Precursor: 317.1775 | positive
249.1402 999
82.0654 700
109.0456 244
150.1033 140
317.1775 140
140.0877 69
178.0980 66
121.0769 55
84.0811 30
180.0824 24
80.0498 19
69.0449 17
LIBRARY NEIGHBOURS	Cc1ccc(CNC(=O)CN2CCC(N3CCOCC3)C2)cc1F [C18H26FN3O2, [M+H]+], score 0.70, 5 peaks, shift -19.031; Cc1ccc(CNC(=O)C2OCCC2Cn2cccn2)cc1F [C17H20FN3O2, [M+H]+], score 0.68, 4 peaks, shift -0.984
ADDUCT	[M+H]+
FORMULA	C17H21FN4O
PRECURSOR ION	C17H22FN4O+
DIAGNOSTIC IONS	109.0456 = fluorobenzyl
NAME	N-[(2-fluorophenyl)methyl]-2-[2-(1H-imidazol-2-yl)pyrrolidin-1-yl]-N-methylacetamide
SMILES	C1CCC(c2ncc[nH]2)N1CC(=O)N(C)Cc1ccccc1F
INSTRUMENT	Bruker timsTOF Pro 2
COLLISION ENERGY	stepped 20/40/60 eV
CCS	174.8
